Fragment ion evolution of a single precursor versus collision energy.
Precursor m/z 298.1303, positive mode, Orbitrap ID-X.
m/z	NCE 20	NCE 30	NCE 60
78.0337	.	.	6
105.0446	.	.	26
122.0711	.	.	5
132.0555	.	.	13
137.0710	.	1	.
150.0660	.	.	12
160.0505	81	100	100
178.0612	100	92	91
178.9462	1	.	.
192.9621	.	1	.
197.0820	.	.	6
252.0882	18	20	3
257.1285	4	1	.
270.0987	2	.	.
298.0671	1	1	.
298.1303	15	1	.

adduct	[M+H]+
fragments	252.0882 C13H10N5O+, 160.0505 C8H6N3O+, 132.0555 C7H6N3+, 105.0446 C6H5N2+
formula	C15H15N5O2
smiles	CCOc1ncccc1NC(=O)c1cnn2ccc(C)nc12
